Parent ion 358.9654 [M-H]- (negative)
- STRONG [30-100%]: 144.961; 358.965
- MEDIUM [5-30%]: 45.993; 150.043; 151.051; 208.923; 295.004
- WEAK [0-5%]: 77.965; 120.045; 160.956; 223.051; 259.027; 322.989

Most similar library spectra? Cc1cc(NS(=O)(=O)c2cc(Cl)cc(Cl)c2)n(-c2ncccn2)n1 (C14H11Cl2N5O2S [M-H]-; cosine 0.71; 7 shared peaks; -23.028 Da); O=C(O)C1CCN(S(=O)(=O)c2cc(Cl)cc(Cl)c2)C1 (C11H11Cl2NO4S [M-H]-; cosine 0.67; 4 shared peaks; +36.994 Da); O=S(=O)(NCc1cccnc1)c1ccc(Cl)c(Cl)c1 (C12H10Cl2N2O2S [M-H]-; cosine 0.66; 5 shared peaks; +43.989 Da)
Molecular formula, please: C13H10Cl2N2O4S
Chemical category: Sulfanilides
Enter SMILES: Cc1cc([N+](=O)[O-])ccc1NS(=O)(=O)c1cc(Cl)ccc1Cl
Instrument: Orbitrap ID-X
Which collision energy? merged NCE 20/45/60
